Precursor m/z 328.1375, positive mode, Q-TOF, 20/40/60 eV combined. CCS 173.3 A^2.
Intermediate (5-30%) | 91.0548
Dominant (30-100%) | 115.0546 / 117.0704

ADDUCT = [M+H]+
FORMULA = C19H21NO2S
SMILES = CC(C(=O)N(C)c1ccccc1)S(=O)CC=Cc1ccccc1
